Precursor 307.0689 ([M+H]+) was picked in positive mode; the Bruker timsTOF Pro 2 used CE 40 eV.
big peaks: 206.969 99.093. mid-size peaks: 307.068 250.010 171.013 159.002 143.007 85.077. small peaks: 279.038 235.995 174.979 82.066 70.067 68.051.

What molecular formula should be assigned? C12H16ClFN2O2S
Deduced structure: Cc1cc(S(=O)(=O)N2CCCNCC2)c(Cl)cc1F
